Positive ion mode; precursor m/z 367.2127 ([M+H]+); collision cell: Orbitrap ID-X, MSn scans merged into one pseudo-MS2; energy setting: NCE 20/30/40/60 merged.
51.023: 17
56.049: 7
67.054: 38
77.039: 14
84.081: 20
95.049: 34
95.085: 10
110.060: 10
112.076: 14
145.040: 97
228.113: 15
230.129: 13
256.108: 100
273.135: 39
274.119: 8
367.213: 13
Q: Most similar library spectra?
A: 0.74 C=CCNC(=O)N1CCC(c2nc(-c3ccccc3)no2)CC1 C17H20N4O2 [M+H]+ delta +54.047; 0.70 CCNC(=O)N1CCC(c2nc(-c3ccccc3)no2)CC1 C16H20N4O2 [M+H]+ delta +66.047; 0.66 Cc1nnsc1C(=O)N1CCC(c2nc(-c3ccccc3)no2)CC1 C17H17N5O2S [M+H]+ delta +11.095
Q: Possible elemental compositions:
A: C21H26N4O2 (-0.4 ppm), C13H30N6O4S (+1.4 ppm), C16H29F3N4S (-2.9 ppm), C16H26F4N4O (+3.1 ppm), C18H27FN4O3 (-3.5 ppm); 20 CHNOPSFCl formulas within 5 ppm
Q: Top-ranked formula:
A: C21H26N4O2
Q: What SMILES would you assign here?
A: C1=C(CCNC(=O)N2CCC(c3nc(-c4ccccc4)no3)CC2)CCC1
